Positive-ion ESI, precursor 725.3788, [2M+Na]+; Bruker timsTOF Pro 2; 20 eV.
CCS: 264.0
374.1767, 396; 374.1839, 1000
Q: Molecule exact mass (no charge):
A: 351.1947
Q: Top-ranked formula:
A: C21H25N3O2
